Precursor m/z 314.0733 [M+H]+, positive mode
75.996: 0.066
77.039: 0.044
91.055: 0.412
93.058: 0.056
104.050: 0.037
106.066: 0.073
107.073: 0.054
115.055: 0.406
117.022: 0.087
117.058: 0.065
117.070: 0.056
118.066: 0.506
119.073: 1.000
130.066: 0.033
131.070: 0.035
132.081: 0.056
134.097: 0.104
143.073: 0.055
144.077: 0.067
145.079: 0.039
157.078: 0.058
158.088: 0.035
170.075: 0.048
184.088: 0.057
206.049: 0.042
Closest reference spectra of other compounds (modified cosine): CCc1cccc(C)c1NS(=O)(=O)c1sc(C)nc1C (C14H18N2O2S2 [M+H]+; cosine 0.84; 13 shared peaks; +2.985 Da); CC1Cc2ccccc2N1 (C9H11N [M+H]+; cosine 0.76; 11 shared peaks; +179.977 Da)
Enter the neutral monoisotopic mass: 313.0652
Possible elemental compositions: C13H16ClN3O2S (+2.7 ppm), C8H17Cl2N7S (+5.4 ppm), C9H20N3O3PS2 (-7.5 ppm), C8H14ClF2N7S (-8.9 ppm); 65 CHNOPSFCl formulas within 10 ppm
Composition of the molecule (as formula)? C13H16ClN3O2S
Formula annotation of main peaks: 134.097 C9H12N+; 119.073 C8H9N+; 118.066 C8H8N+; 117.058 C8H7N+; 117.022 C4H6ClN2+; 115.055 C9H7+; 106.066 C7H8N+; 91.055 C7H7+
Characteristic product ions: 91.055 = benzyl/tropylium, 77.039 = phenyl
Canonical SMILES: c1(Cl)cnn(C)c1S(=O)(=O)Nc1c(C)cccc1CC
MS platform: Bruker timsTOF Pro 2
Collision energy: 60 eV
CCS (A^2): 167.2
